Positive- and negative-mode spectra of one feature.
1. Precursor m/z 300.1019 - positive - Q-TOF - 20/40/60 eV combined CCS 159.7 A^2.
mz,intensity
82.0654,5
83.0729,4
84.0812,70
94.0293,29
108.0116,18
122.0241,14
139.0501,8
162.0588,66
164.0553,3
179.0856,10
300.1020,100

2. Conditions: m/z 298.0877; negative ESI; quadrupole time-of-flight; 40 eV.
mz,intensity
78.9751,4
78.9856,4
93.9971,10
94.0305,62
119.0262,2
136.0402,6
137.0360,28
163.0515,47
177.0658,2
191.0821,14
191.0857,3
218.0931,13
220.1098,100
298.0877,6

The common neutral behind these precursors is 299.0946 from 300.1019 as [M+H]+, 299.0950 from 298.0877 as [M-H]-.
- Formula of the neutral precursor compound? C12H17N3O4S
- Product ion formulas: from the [M+H]+ precursor, 162.0588 C6H12NO2S+; 122.0241 C6H4NO2+; 108.0116 C2H6NO2S+; 94.0293 C5H4NO+; 84.0812 C5H10N+
- Give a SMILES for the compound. CS(=O)(=O)N1CCC(NC(=O)c2ncccc2O)CC1
- What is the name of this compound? 3-hydroxy-N-(1-methanesulfonylpiperidin-4-yl)pyridine-2-carboxamide
